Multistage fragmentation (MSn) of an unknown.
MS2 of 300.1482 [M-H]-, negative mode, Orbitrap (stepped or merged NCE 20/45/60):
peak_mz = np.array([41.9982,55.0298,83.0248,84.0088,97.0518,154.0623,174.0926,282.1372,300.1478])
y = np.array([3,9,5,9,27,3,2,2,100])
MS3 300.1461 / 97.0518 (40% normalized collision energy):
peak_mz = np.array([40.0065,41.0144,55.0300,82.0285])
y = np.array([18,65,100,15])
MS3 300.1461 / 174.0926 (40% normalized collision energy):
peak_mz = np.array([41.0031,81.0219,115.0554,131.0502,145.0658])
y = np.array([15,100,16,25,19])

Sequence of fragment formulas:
C15H18N5O2-, minus C12H13NO2 gives C3H5N4-
C15H18N5O2-, minus C4H6N4O gives C11H12NO-
Assigned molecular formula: C15H19N5O2
Putative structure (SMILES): Cn1nncc1NC(=O)N1CC(O)C(Cc2ccccc2)C1
